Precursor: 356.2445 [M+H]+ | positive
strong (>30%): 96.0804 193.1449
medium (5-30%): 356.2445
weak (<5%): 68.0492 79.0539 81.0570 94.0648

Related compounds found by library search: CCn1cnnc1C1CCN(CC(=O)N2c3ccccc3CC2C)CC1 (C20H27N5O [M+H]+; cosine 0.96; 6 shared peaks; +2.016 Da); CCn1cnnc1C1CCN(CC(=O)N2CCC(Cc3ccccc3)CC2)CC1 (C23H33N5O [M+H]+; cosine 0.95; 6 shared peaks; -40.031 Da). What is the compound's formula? C20H29N5O. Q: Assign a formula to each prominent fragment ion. 193.1449 C10H17N4+, 96.0804 C6H10N+. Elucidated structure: CCn1cnnc1C1CCN(CC(=O)N(c2ccccc2)C(C)C)CC1. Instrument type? Orbitrap ID-X. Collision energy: merged NCE 20/30/45/60.
